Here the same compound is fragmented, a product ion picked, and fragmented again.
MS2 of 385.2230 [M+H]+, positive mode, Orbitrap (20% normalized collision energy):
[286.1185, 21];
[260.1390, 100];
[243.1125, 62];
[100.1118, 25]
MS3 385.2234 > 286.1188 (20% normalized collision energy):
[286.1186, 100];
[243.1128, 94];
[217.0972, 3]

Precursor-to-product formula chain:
C21H29N4O3+ -(C6H13N)-> C15H16N3O3+
FORMULA: C21H28N4O3
SMILES: c1(OCC)ccc(-c2ccc(=O)n(CCNC(=O)NC3CCCCC3)n2)cc1
